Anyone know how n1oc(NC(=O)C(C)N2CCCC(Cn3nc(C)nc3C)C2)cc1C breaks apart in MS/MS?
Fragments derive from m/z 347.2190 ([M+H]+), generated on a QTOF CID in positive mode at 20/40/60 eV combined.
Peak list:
peaks = [(221.177, 999), (347.220, 548), (124.113, 323), (70.066, 77), (250.156, 60), (72.081, 31), (96.081, 27), (81.070, 26), (164.119, 24), (112.112, 22), (136.087, 21)]
CCS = 182.4
